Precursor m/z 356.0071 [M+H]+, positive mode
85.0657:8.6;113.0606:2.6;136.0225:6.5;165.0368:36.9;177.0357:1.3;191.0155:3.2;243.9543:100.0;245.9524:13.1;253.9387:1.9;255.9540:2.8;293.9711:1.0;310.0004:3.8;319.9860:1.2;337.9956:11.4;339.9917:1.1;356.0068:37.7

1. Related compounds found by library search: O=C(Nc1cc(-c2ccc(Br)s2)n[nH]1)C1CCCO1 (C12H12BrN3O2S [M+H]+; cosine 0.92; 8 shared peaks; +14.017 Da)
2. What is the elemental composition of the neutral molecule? C13H14BrN3O2S
3. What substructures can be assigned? amide; thiophene; pyrazole; aryl bromide
4. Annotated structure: O=C(Nc1cc(-c2ccc(Br)s2)n[nH]1)C1CCOCC1
5. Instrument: Bruker timsTOF Pro 2
6. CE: stepped 20/40/60 eV
7. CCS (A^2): 178.2
